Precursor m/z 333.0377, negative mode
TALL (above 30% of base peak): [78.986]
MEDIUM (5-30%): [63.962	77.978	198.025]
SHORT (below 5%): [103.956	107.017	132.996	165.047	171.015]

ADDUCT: [M-H]-
NEUTRAL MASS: 334.0446
CANDIDATE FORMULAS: C15H14N2O3S2 (+1.2 ppm), C10H14F4N2O2S2 (+5.1 ppm), C10H16ClFO9 (-5.1 ppm), C14H17Cl2FN2S (-7.1 ppm), C7H17Cl2N6O3P (-8.1 ppm); 111 CHNOPSFCl formulas within 10 ppm
FORMULA: C15H14N2O3S2
FRAGMENTS: 78.986 CH3O2S-, 77.978 CH2O2S-, 63.962 O2S-
SMILES: CCS(=O)(=O)CC(=O)Nc1nc2c(ccc3ccccc32)s1
NAME: 2-(ethanesulfonyl)-N-{naphtho[1,2-d][1,3]thiazol-2-yl}acetamide
INSTRUMENT: Bruker timsTOF Pro 2
COLLISION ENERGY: 60 eV
CCS: 176.4
